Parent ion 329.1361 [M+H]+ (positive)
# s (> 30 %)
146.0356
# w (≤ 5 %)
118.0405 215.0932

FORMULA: C15H16N6O3
PRECURSOR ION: C15H17N6O3+
GROUPS: amide; pyrazole
SMILES: Cn1cc(OC2COCC2NC(=O)c2cnn3ccncc23)cn1
INSTRUMENT: Bruker timsTOF Pro 2
COLLISION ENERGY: 40 eV
CCS: 177.2
